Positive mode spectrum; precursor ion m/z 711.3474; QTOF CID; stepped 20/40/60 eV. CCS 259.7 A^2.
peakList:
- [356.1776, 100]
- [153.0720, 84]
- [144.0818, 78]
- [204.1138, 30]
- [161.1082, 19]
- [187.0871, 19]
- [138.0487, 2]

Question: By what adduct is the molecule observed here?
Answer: [2M+H]+
Question: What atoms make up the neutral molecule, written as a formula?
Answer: C20H22FN3O2
Question: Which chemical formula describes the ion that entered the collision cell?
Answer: C40H45F2N6O4+
Question: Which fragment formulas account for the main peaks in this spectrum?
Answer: 187.0871 C11H11N2O+
Question: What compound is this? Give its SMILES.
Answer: COc1ccc(C(C)NC(=O)NCCc2c[nH]c3ccccc23)cc1F
